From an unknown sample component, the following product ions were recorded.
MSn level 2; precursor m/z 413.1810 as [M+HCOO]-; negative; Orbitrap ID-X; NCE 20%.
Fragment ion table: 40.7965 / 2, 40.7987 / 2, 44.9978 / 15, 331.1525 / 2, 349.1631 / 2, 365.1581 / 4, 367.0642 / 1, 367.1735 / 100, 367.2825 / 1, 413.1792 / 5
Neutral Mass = 368.1835
Precursor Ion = C20H29O9-
Fragments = 367.1735 C19H27O7-, 44.9978 CHO2-
Neutral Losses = CH2O2 (formic acid from the adduct) to 367.1735
Formula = C19H28O7
Rdbe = 6
Class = Lipids and lipid-like molecules > Prenol lipids > Terpene lactones
Np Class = Terpenoids / Triterpenoids
Groups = lactone; alcohol
Smiles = C=C1CC(O)C(O)C2(C)C1C(O)C1OC(=O)C3C(C)C(O)C(O)C2C13C
Name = Longilactone, delta-4(18)-Isomer, 2alpha-alcoho
Reported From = Eurycoma longifolia
